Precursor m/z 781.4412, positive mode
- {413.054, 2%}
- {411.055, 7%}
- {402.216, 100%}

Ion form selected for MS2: [2M+Na]+. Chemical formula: C23H29N3O2. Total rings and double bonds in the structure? 11. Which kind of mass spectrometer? Bruker timsTOF Pro 2. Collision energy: 40 eV. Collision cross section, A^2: 275.3.
